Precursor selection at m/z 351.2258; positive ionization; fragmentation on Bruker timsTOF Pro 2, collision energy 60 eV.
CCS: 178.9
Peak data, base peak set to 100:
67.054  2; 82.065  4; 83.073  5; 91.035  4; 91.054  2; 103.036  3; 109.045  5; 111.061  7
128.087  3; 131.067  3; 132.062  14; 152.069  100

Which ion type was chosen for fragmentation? [M+H]+
What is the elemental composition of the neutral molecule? C17H29F3N2O2
Annotated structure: COCCC1(CNC(=O)N2CCC(C(F)(F)F)C2(C)C)CCCC1
